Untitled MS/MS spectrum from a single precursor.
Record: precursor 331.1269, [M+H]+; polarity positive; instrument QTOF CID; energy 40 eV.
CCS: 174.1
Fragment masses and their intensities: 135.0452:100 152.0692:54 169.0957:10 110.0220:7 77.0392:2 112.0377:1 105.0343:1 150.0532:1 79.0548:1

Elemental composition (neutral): C15H17F3N2O3
Give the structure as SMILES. O=C(Cc1ccc2c(c1)OCO2)NC1CCN(CC(F)(F)F)C1
Library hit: 2-(1,3-dioxaindan-5-yl)-N-[1-(2,2,2-trifluoroethyl)pyrrolidin-3-yl]acetamide
